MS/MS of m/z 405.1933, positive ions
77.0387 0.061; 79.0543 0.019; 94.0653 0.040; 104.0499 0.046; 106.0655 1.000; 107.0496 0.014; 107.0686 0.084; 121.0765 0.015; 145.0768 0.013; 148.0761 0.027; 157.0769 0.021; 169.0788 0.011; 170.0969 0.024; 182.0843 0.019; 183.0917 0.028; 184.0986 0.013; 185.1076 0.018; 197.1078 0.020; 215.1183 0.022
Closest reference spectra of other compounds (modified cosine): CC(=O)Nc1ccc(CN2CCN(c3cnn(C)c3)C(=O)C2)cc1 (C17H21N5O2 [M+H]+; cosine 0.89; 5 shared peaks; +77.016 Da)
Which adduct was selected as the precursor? [M+H]+
Deduce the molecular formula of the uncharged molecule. C23H24N4O3
Tentative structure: CC(=O)Nc1ccc(CNC(=O)C2CCOC2c2cnn(-c3ccccc3)c2)cc1
Instrument: Bruker timsTOF Pro 2
Which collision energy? 60 eV
CCS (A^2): 192.2
